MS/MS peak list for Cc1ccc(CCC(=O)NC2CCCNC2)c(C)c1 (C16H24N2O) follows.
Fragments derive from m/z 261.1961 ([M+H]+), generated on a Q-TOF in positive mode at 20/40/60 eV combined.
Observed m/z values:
84.0811 100.0 C5H10N+; 261.1967 83.7 C16H25N2O+; 119.0863 56.9 C9H11+; 91.0549 12.6 C7H7+; 101.1081 10.7 C5H13N2+; 244.1700 5.5 C16H22NO+
133.1021 5.5 C10H13+; 117.0705 4.1 C9H9+; 77.0391 2.9 C6H5+; 104.0622 2.8 C8H8+; 103.0550 2.7 C8H7+
